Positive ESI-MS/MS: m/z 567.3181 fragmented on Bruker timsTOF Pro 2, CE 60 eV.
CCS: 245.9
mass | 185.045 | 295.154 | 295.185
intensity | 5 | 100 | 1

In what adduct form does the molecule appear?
[2M+Na]+
What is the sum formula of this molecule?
C15H20N4O
Fragment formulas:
295.154 C15H20N4NaO+; 185.045 C9H5N4O+
Enter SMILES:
CC1(NC(=O)c2cnn3cccnc23)CCCCCC1
Proper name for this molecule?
N-(1-methylcycloheptyl)pyrazolo[1,5-a]pyrimidine-3-carboxamide
